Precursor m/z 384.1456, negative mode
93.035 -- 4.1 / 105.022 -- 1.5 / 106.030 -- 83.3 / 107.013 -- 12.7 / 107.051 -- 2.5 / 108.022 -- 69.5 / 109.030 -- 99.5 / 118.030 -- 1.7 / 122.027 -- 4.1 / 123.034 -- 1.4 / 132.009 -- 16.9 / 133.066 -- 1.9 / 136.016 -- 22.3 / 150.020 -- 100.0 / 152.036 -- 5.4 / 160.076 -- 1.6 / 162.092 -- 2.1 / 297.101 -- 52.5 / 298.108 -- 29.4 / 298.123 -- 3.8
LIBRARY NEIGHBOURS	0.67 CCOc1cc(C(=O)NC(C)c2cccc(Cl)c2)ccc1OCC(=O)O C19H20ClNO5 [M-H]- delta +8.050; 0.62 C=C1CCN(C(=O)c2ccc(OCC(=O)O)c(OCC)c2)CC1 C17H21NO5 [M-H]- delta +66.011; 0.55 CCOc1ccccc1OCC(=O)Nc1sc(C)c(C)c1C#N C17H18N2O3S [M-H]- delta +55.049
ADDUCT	[M-H]-
FORMULA	C21H23NO6
PRECURSOR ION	C21H22NO6-
FRAGMENTS	298.108 C17H16NO4-, 297.101 C17H15NO4-, 136.016 C7H4O3-, 93.035 C6H5O-
SMILES	CCOc1cc(C(=O)NC2CCCOc3ccccc32)ccc1OCC(=O)O
NAME	2-{2-ethoxy-4-[(2,3,4,5-tetrahydro-1-benzoxepin-5-yl)carbamoyl]phenoxy}acetic acid
INSTRUMENT	Bruker timsTOF Pro 2
COLLISION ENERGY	60 eV
CCS	207.8
